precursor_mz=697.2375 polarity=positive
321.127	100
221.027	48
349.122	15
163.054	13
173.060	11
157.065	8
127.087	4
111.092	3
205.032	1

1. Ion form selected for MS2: [2M+H]+
2. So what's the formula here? C17H20N2O4S
3. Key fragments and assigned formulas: 221.027 C11H9O3S+; 157.065 C11H9O+; 127.087 C6H11N2O+; 111.092 C6H11N2+
4. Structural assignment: CCC1C(=O)NCCN1S(=O)(=O)c1ccc(OC)c2ccccc12
5. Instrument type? Bruker timsTOF Pro 2
6. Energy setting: 40 eV
7. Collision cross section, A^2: 256.4
